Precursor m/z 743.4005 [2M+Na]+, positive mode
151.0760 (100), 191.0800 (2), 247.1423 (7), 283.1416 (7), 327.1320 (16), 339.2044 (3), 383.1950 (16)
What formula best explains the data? C20H28N2O4
Can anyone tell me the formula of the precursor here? C40H56N4NaO8+
Note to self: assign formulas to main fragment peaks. 383.1950 C20H28N2NaO4+, 327.1320 C16H20N2NaO4+, 151.0760 C9H11O2+
Deduced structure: COc1ccc(COC(=O)c2cc(C(C)C)n(C(C)(C)C)n2)cc1OC
Which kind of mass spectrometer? Bruker timsTOF Pro 2
Energy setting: 60 eV
CCS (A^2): 277.0
